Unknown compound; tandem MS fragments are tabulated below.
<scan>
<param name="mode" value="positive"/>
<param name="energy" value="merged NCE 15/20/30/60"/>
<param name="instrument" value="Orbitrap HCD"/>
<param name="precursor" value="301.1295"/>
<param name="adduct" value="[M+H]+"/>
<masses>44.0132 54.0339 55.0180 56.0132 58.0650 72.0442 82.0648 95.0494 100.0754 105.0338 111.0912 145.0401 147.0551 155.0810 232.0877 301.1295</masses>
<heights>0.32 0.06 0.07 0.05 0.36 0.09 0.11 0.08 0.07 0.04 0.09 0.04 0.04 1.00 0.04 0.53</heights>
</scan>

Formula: C15H16N4O3
Smiles: CCNC(=O)C1CN(C(=O)c2nnc(-c3ccccc3)o2)C1
